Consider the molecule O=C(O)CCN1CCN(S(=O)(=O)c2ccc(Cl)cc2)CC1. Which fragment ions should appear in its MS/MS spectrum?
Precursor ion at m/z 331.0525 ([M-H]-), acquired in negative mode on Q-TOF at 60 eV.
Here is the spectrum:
strong (>30%): 111.001 [C6H4Cl-] 174.963 [C6H4ClO2S-]
medium (5-30%): 64.970 [HO2S-] 189.974 [C6H5ClNO2S-]
weak (<5%): 126.010
CCS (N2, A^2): 170.6
